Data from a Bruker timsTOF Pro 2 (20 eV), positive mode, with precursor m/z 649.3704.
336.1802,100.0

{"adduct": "[2M+Na]+", "formula": "C17H23N5O"}
